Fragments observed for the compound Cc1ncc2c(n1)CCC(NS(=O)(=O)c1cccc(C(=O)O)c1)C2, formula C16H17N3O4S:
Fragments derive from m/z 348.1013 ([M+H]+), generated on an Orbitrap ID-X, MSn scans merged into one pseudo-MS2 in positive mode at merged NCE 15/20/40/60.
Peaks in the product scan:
strong (>30%): 145.0760 147.0916 348.1010
medium (5-30%): 79.0540 105.0334 106.0649 118.0650 134.0712 135.0916 136.0994 148.0869 162.1027
weak (<5%): 51.0229 95.0490 121.0283 121.0759 132.0681 146.0838 168.9955 330.0907
